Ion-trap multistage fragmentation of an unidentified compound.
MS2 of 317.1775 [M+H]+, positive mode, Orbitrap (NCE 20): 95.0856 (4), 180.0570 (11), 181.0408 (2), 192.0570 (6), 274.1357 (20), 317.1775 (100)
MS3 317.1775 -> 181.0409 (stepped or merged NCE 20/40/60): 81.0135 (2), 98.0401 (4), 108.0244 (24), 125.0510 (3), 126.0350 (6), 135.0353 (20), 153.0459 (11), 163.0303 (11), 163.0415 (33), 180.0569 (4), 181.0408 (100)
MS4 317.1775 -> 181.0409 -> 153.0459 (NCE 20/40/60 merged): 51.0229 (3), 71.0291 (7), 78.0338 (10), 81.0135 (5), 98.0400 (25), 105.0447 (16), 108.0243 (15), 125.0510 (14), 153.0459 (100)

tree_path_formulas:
C17H22FN4O+ -(C6H17FN2)-> C11H5N2O+ -(CO)-> C10H5N2+
What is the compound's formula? C17H21FN4O. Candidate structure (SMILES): C1CN(C(=O)c2cc(F)cc3[nH]cnc23)C2(C1)CCN(C)CC2.
